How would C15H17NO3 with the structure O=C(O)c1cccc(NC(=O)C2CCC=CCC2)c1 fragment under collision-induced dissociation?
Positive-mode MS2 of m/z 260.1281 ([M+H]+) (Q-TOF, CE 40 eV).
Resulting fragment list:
strong (>30%): 95.086 121.029 136.040 164.035
medium (5-30%): 65.039 67.055 81.070 90.034 92.050 93.033 93.070 94.065 120.045 242.119
weak (<5%): 77.039 108.045
